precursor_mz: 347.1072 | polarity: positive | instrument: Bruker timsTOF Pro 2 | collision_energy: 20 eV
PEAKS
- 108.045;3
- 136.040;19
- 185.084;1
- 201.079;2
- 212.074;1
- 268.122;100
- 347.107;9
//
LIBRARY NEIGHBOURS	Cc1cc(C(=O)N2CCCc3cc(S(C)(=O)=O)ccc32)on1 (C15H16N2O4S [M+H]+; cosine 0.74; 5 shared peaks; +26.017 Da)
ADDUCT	[M+H]+
CANDIDATE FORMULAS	C12H13F3N6O3 (-0.6 ppm), C12H21F2O7P (+1.8 ppm), C17H18N2O4S (+3.5 ppm), C9H14F4N6O4 (-3.9 ppm), C12H23ClO9 (-9.1 ppm); 93 CHNOPSFCl formulas within 10 ppm
FORMULA	C17H18N2O4S
SMILES	c1c(C2CC2)noc1C(=O)N1CCCc2cccc(S(C)(=O)=O)c21
NAME	1-(3-cyclopropyl-1,2-oxazole-5-carbonyl)-8-methanesulfonyl-1,2,3,4-tetrahydroquinoline
